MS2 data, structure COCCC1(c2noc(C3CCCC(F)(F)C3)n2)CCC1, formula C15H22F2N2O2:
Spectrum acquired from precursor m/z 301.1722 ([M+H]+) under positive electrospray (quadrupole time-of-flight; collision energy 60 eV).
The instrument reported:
m/z: 77.039; 79.055; 80.050; 81.070; 82.066; 94.066; 95.062; 96.082; 97.045; 99.061; 106.066; 110.061; 119.067; 123.093; 241.115
INTENSITY: 408; 760; 22; 107; 20; 30; 171; 23; 33; 999; 39; 73; 21; 87; 61
Collision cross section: 163.2
